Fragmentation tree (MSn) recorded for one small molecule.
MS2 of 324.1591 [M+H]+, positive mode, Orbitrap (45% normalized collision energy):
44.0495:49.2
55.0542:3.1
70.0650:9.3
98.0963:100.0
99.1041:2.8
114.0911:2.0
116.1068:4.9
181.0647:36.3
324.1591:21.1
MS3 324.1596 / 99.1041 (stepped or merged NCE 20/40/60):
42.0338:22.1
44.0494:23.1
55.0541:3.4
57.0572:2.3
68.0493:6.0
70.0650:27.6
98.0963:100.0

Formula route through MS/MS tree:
C20H22NO3+, minus C14H9O3 gives C6H13N+
- Which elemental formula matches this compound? C20H21NO3
- Which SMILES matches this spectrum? CN1CCC(OC(=O)C2c3ccccc3Oc3ccccc32)CC1
- So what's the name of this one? Xanthene-9-carboxylic acid, 1-methyl-4-piperidinyl ester
